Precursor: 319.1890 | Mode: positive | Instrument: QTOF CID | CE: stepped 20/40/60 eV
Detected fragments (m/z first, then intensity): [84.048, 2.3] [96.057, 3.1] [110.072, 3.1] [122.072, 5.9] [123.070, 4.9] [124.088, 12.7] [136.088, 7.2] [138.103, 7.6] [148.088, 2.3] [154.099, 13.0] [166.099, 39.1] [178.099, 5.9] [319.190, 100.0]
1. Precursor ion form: [M+H]+
2. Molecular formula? C15H22N6O2
3. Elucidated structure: COc1cc(C)nc(N(C)CC2OCCC2c2nc(C)n[nH]2)n1
